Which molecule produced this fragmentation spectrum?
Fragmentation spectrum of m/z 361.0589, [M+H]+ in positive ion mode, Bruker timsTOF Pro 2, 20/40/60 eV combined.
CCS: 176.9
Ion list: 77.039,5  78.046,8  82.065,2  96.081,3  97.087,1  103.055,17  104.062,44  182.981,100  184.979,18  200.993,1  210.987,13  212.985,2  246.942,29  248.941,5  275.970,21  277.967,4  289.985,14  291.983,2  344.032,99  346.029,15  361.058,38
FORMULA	C14H21BrN2O2S
SMILES	Cc1cc(S(=O)(=O)N2CCC(N)CC2C)c(C)cc1Br
